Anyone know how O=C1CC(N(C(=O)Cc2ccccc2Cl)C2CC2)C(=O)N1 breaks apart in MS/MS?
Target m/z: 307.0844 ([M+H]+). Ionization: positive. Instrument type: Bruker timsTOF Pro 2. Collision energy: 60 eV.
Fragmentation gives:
strong (>30%): 125.0160 [C7H6Cl+]
medium (5-30%): 89.0383 [C7H5+] 90.0468 [C7H6+] 99.0002
weak (<5%): 98.0242 [C4H4NO2+]
